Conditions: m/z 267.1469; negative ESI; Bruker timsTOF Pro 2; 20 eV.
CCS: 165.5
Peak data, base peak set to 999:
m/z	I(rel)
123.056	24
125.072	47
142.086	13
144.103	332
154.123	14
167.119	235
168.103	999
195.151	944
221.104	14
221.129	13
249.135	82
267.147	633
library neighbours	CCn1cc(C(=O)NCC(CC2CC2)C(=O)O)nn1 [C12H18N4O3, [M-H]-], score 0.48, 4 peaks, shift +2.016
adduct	[M-H]-
formula	C12H20N4O3
precursor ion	C12H19N4O3-
neutral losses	H2O (water) to 249.135
smiles	CCn1cc(C(=O)N(C)C(CC(C)C)C(=O)O)nn1
name	(2S)-2-[1-(1-ethyl-1H-1,2,3-triazol-4-yl)-N-methylformamido]-4-methylpentanoic acid
